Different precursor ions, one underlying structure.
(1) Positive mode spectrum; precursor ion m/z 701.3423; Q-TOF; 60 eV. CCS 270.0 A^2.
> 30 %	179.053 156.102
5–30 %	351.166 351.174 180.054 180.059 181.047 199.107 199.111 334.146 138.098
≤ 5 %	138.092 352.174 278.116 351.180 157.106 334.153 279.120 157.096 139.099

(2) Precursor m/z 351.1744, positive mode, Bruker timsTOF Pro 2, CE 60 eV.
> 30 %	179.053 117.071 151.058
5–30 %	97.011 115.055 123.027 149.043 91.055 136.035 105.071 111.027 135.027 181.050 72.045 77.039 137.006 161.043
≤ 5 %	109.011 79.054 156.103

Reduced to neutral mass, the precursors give 350.1675 from 701.3423 as [2M+H]+; 350.1671 from 351.1744 as [M+H]+.
{"formula": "C18H26N2O3S", "fragments": "from the [2M+H]+ precursor, 199.107 C9H15N2O3+; 179.053 C10H11OS+; 156.102 C8H14NO2+; 138.092 C8H12NO+", "smiles": "CC1CCc2c(C(=O)NCC3CCC(C(=O)N(C)C)O3)csc2C1", "name": "N,N-dimethyl-5-{[(6-methyl-4,5,6,7-tetrahydro-1-benzothiophen-3-yl)formamido]methyl}oxolane-2-carboxamide"}
